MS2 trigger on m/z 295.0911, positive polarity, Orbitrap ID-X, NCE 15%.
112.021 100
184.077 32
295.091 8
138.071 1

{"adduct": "[M+H]+", "candidate_formulas": "C14H15FN2O2S (0.0 ppm), C14H12F6 (-1.7 ppm), C22H11F (-2.2 ppm), C9H10F4N6O (-4.8 ppm); 26 CHNOPSFCl formulas within 5 ppm", "formula": "C14H15FN2O2S", "precursor_ion": "C14H16FN2O2S+", "smiles": "Cc1ncc(CN(C)C(C(=O)O)c2ccccc2F)s1"}
